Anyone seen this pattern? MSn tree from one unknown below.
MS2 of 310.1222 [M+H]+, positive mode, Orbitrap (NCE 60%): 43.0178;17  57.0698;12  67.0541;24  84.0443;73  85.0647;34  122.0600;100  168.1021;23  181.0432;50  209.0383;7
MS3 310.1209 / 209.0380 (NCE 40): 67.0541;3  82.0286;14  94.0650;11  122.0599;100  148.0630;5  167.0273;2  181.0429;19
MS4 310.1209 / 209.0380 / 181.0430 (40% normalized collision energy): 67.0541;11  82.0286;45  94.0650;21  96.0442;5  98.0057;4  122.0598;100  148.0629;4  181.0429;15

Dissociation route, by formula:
C14H20N3O3S+, minus C5H11NO gives C9H9N2O2S+, minus CO gives C8H9N2OS+
FORMULA	C14H19N3O3S
SMILES	Cc1cnc2n(c1=O)C(CC(=O)NCC1CCCO1)CS2
